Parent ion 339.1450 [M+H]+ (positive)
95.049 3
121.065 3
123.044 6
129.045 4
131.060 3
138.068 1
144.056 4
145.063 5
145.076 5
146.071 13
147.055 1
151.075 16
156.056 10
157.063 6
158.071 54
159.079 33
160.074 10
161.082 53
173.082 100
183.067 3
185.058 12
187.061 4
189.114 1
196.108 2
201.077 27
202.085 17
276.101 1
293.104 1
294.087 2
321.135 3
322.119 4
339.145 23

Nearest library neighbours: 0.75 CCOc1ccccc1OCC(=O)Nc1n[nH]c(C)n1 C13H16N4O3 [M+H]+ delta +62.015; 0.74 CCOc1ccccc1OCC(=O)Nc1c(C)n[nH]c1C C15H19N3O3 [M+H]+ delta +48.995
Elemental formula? C18H18N4O3
Major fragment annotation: 201.077 C10H9N4O+; 173.082 C9H9N4+; 161.082 C8H9N4+; 159.079 C9H9N3+; 158.071 C9H8N3+
Putative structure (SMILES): CCOc1ccccc1OCC(=O)NN=C1N=C(N)c2ccccc21
MS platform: Orbitrap ID-X
CE: NCE 30
